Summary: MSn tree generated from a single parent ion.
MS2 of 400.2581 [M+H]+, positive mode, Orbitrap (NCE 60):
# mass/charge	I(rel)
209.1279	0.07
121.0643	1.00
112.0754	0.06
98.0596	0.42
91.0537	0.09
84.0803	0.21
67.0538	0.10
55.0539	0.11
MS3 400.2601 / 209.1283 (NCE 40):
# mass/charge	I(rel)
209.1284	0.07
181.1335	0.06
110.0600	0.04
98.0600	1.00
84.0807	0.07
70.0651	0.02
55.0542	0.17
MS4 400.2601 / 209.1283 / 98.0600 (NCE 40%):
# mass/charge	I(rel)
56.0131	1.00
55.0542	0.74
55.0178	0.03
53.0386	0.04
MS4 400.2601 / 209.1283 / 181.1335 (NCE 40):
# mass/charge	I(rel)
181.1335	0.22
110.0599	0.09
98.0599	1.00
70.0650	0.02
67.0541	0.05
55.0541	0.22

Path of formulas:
C23H34N3O3+, minus C12H17NO gives C11H17N2O2+, minus C6H9NO gives C5H8NO+
C23H34N3O3+, minus C12H17NO gives C11H17N2O2+, minus CO gives C10H17N2O+
What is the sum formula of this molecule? C23H33N3O3
What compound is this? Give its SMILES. COc1cccc(CC(NC(=O)C2CCCN(C(=O)N3CCCC3)C2)C2CC2)c1
